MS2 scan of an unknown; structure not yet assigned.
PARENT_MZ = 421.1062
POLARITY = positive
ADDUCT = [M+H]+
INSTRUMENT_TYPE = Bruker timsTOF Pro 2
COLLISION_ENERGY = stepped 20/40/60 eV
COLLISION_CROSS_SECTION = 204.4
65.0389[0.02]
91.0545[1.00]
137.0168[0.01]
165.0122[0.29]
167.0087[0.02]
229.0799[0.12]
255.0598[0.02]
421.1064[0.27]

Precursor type [M+H]+; M(neutral) = 421.1062 - 1.0073 = 420.0989 Da.
258 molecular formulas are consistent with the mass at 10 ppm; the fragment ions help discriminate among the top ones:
C19H20N2O7S -0.5 ppm, 100%
C18H22ClFO8 +0.5 ppm, 100%
C17H22FO9P +0.9 ppm, 100%
C18H15F3N6OS +2.2 ppm, 100%
Tie-break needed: C18H15F3N6OS = C19H20N2O7S on fragment coverage. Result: C18H15F3N6OS (+2.2 ppm, RDBE 13).
Explained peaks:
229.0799 C13H13N2S+, loss of C5H3F3N4O
165.0122 C7H5N2OS+, loss of C11H11F3N4
91.0545 C7H7+, loss of C11H9F3N6OS; benzyl/tropylium
Bond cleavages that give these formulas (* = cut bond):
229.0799 *c1cc2c(C)nn(Cc3ccccc3)c2s1
165.0122 *C(=O)c1cc2c(C)nn(*)c2s1
91.0545 *Cc1ccccc1
Confirmed: Cc1nn(Cc2ccccc2)c2sc(C(=O)NCc3nc(C(F)(F)F)n[nH]3)cc12 (C18H15F3N6OS).
